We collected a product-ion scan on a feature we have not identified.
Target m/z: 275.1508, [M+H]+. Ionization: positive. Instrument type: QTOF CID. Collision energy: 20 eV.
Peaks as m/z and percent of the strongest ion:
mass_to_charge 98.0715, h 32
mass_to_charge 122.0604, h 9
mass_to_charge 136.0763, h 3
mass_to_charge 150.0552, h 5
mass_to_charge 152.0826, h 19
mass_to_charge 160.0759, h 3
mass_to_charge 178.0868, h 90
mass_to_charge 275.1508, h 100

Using [M+H]+, the arithmetic 275.1508 - 1.0073 gives 274.1435 Da for M.
There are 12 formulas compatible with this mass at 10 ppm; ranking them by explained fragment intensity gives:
C14H18N4O2 +2.0 ppm, 100%
C9H19ClN8 +5.1 ppm, 100%
C11H19FN4O3 -2.2 ppm, 95%
C12H23N2O3P -4.0 ppm, 39%
Spectrum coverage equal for C14H18N4O2 and C9H19ClN8. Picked C14H18N4O2, +2.0 ppm, RDBE 8.
With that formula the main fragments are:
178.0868 C10H12NO2+, loss of C4H7N3
152.0826 C7H10N3O+, loss of C7H9NO
150.0552 C8H8NO2+, loss of C6H11N3
122.0604 C7H8NO+, loss of C7H11N3O
98.0715 C4H8N3+, loss of C10H11NO2
Parts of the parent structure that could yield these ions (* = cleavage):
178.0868 *CCC(=O)Nc1ccc(OC)cc1
152.0826 *C(=O)CCn1nc(C)nc1C
150.0552 *C(=O)Nc1ccc(OC)cc1
122.0604 *Nc1ccc(OC)cc1
Everything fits COc1ccc(NC(=O)CCn2nc(C)nc2C)cc1, a C14H18N4O2 molecule.
